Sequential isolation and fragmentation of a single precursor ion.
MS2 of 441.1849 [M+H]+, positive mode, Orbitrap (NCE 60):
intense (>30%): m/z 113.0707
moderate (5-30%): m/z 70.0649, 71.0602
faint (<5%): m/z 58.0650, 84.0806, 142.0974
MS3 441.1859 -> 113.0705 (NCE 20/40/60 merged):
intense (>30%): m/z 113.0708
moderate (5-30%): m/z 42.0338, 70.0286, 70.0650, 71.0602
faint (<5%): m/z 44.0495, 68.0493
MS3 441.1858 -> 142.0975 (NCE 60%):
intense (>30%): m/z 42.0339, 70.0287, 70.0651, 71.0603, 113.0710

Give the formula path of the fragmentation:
C24H27ClFN4O+ -(C19H18ClFN2)-> C5H9N2O+
C24H27ClFN4O+ -(C18H15ClFN)-> C6H12N3O+
FORMULA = C24H26ClFN4O
SMILES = O=C1NCCN1CCN1CCC(c2cn(-c3ccc(F)cc3)c3ccc(Cl)cc23)CC1
NAME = Sertindole
